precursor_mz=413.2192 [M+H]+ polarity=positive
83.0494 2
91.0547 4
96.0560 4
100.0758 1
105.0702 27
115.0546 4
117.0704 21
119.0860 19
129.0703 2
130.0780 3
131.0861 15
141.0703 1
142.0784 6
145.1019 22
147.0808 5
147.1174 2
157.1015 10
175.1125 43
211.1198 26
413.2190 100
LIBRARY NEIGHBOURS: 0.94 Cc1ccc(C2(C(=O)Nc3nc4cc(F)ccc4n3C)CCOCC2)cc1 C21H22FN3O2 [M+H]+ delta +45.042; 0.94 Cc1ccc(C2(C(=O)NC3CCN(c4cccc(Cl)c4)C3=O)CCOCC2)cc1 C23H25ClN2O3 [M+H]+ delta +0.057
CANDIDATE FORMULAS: C15H25F5N8 (-0.8 ppm), C22H28N4O4 (+2.1 ppm), C23H29FN4S (+5.4 ppm), C19H30ClFN6O (-8.3 ppm), C20H33F4O2P (-8.5 ppm); 91 CHNOPSFCl formulas within 10 ppm
FORMULA: C22H28N4O4
SMILES: Cc1ccc(C2(C(=O)Nc3ccn(CC(=O)N4CCOCC4)n3)CCOCC2)cc1
INSTRUMENT: Bruker timsTOF Pro 2
COLLISION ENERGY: 20/40/60 eV combined
CCS: 210.6
